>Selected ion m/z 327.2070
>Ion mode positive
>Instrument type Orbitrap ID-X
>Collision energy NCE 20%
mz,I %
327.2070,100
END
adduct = [M+H]+
neutral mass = 326.1994
formula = C20H26N2O2
rdbe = 9
